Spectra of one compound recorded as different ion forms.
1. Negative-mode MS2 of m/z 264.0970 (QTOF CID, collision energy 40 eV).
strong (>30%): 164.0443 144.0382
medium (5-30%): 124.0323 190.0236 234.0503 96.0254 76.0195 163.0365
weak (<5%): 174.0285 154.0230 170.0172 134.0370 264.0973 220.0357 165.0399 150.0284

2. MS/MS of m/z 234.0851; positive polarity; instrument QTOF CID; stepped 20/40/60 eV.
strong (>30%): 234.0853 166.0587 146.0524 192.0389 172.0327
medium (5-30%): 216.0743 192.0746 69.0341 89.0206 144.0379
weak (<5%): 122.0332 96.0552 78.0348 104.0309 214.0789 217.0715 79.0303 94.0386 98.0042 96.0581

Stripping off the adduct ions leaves 265.1043 from 264.0970 as [M-H]-, 265.1040 from 234.0851 as [M+H-CH3OH]+.
Q: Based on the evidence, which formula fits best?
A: C10H14F3N3O2
Q: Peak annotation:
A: from the [M-H]- precursor, 234.0503 C8H7F3N3O2-; 190.0236 C6H3F3N3O-; 174.0285 C6H3F3N3-; 164.0443 C5H5F3N3-; 144.0382 C5H4F2N3-
Q: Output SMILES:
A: CCC(OC)C(=O)Nc1[nH]nc(C(F)(F)F)c1C
